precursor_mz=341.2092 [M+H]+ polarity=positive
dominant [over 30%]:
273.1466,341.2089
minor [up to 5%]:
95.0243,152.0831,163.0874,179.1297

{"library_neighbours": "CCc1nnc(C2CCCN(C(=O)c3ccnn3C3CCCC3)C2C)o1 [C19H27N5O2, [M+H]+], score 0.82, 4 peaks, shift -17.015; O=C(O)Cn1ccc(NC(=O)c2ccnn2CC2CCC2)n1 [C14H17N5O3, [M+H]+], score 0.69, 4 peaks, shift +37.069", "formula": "C18H24N6O", "groups": "amide; pyrazole; pyrimidine", "smiles": "O=C(c1ccnn1C1CCCC1)N1CCCN(c2ncccn2)CC1", "instrument": "Bruker timsTOF Pro 2", "collision_energy": "20 eV", "ccs": "177.3"}
